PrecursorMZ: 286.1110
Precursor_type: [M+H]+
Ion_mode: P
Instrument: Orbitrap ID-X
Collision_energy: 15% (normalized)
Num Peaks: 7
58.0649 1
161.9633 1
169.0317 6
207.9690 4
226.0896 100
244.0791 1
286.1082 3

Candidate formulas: C13H19NO4S (+0.9 ppm), C8H20ClN5O2S (+3.9 ppm), C14H12FN5O (+4.0 ppm), C8H14F3N5O3 (-4.0 ppm), C7H20N5O3PS (+4.5 ppm); 15 CHNOPSFCl formulas within 5 ppm. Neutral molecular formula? C13H19NO4S. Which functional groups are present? carboxylic acid; sulfonamide; benzene ring. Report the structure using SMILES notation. CCN(CCC(=O)O)S(=O)(=O)c1ccc(C)c(C)c1.
